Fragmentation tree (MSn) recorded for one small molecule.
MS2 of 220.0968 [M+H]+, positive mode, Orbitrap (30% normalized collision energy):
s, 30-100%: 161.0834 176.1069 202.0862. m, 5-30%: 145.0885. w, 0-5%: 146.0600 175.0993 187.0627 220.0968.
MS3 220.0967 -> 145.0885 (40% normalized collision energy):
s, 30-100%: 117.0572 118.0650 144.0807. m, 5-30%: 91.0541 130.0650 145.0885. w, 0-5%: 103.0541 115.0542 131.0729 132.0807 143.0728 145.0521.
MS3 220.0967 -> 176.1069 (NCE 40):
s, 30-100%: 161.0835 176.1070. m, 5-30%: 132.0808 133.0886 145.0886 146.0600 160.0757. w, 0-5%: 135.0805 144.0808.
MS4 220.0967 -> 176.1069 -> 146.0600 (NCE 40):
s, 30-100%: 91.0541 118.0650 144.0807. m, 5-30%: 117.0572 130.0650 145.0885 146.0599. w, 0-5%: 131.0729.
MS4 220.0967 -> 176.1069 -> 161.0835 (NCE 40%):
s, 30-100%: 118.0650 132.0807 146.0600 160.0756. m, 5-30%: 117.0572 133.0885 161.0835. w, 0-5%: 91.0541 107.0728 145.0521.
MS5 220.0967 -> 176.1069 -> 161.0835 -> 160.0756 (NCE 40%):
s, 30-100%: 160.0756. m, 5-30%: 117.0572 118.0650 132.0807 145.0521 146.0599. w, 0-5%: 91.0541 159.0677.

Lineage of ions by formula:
C12H14NO3+ -(C2H3O3)-> C10H11N+
C12H14NO3+ -(CO2)-> C11H14NO+ -(C2H6)-> C9H8NO+
C12H14NO3+ -(CO2)-> C11H14NO+ -(CH3)-> C10H11NO+ -(H)-> C10H10NO+
What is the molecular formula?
C12H13NO3
SMILES:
COc1ccc2c(c1)c(C(=O)O)c(C)n2C
